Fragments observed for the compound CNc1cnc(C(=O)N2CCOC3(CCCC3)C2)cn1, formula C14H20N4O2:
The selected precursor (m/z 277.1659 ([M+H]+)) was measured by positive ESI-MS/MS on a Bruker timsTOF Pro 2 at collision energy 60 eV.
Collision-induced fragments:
mz: 66.022; 81.045; 108.056; 136.051
Relative intensity: 20; 100; 12; 4
annotation: -; C4H5N2+; C5H6N3+; C6H6N3O+
Ion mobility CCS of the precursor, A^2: 164.5
